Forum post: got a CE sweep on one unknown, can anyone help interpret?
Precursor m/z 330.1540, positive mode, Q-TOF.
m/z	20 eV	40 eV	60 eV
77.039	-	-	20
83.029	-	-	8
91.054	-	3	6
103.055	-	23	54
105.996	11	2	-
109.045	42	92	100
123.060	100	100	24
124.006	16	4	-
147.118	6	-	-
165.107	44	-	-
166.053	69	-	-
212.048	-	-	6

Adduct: [M+H]+
Fragments: 166.053 C5H12NO3S+; 165.107 C11H14F+; 124.006 C2H6NO3S+; 109.045 C7H6F+; 105.996 C2H4NO2S+; 77.039 C6H5+
Formula: C16H24FNO3S
Smiles: CC(C)(C)C(NC(=O)CS(=O)(=O)C(C)C)c1cccc(F)c1
